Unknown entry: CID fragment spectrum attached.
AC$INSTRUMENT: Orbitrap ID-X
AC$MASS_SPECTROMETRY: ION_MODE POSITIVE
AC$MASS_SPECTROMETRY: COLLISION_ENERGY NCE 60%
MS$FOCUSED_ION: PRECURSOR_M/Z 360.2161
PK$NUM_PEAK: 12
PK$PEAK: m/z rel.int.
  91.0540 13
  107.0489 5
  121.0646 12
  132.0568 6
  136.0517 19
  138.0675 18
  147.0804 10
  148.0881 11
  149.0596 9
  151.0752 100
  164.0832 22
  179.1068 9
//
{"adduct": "[M+NH4]+", "fragments": "164.0832 C10H12O2+; 151.0752 C9H11O2+; 148.0881 C10H12O+; 147.0804 C10H11O+; 138.0675 C8H10O2+; 136.0517 C8H8O2+; 121.0646 C8H9O+; 91.0540 C7H7+", "formula": "C21H26O4", "rdbe": "9", "groups": "methoxy, benzene ring", "smiles": "C=CCc1ccc(OC(C)Cc2ccc(OC)c(OC)c2)c(OC)c1"}
